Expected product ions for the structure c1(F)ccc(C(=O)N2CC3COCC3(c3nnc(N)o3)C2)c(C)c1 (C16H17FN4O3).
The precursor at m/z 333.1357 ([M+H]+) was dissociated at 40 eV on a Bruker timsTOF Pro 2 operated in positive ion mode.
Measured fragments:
strong (>30%): 137.0407
medium (5-30%): 109.0456
weak (<5%): 83.0299
CCS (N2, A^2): 173.8
